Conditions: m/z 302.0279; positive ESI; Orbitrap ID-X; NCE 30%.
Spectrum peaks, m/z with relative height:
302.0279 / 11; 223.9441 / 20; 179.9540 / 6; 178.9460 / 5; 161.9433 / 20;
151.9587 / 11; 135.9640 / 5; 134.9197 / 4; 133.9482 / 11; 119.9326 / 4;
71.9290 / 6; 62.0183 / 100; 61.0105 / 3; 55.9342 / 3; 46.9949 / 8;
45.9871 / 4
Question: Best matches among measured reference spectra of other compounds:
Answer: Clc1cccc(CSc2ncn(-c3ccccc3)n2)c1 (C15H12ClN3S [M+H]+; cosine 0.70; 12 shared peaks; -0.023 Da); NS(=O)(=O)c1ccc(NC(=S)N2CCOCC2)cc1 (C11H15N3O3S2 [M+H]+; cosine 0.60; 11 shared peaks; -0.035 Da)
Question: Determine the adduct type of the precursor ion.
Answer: [M]+
Question: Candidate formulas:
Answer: C15H11ClN2OS (+1.3 ppm), C18H4F2N2O (-2.4 ppm), C13H13ClFO3P (+3.2 ppm), C9H7FN4O7 (-4.7 ppm); 35 CHNOPSFCl formulas within 5 ppm
Question: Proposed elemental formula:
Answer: C15H11ClN2OS
